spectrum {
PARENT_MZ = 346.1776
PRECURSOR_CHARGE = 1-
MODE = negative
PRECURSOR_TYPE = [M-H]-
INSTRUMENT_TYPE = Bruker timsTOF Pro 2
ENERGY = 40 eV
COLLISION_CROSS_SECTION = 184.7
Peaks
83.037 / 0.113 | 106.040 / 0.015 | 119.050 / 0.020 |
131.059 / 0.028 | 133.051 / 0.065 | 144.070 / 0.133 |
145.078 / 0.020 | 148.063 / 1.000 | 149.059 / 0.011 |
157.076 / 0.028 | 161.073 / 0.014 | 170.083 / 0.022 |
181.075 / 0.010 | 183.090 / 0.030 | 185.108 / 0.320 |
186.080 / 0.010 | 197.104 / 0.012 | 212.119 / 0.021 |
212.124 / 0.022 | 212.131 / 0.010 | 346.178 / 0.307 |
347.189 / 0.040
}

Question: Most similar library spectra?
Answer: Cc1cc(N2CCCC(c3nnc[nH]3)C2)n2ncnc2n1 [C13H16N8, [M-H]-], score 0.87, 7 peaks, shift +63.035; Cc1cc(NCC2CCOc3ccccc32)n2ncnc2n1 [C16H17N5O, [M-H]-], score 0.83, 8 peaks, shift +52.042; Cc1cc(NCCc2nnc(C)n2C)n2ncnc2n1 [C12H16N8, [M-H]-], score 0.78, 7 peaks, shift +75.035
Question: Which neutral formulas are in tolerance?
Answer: C19H21N7 (-2.8 ppm), C15H29ClF3NO2 (+2.8 ppm), C14H21N9O2 (+8.8 ppm); 34 CHNOPSFCl formulas within 10 ppm
Question: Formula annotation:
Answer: C19H21N7
Question: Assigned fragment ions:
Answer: 185.108 C12H13N2-, 148.063 C6H6N5-, 144.070 C9H8N2-, 133.051 C6H5N4-
Question: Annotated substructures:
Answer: benzene ring, piperidine, imidazole, pyrimidine
Question: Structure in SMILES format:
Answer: Cc1ccc2[nH]c(C3CCCN(c4cc(C)nc5ncnn45)C3)nc2c1
